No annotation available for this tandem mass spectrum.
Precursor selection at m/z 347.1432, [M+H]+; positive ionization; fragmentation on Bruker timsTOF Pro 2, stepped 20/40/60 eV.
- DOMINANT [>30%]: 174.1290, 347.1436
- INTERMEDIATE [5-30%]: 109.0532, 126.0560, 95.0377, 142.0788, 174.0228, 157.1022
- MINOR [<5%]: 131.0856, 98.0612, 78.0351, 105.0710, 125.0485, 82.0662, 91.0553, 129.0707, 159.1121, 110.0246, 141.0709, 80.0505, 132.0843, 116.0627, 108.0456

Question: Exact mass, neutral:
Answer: 346.1351
Question: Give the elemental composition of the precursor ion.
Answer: C18H23N2O3S+
Question: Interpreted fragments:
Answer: 174.1290 C12H16N+, 174.0228 C6H8NO3S+, 142.0788 C11H10+, 109.0532 C6H7NO+, 95.0377 C5H5NO+
Question: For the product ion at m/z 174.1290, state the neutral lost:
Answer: C6H7NO3S
Question: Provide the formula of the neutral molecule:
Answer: C18H22N2O3S
Question: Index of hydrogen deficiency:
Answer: 9
Question: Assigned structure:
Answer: O=S(=O)(c1ccc(OC)nc1)N1CC(c2ccc(C)cc2)CC1C
